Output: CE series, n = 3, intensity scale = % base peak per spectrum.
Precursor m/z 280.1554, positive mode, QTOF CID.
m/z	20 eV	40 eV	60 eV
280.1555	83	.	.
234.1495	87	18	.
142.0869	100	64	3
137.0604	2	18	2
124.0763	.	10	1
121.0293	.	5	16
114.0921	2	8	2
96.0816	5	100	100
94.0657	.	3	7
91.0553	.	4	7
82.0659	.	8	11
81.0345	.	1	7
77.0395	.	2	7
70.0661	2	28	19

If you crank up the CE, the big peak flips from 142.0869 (C7H12NO2+) to 96.0816 (C6H10N+).
Precursor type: [M+H]+
Give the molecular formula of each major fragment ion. 234.1495 C14H20NO2+, 142.0869 C7H12NO2+, 137.0604 C8H9O2+, 121.0293 C7H5O2+, 96.0816 C6H10N+, 82.0659 C5H8N+, 70.0661 C4H8N+
Formula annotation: C15H21NO4
Any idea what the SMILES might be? CCOc1ccccc1OCCN1CCCC1C(=O)O
Compound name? 1-[2-(2-ethoxyphenoxy)ethyl]pyrrolidine-2-carboxylic acid
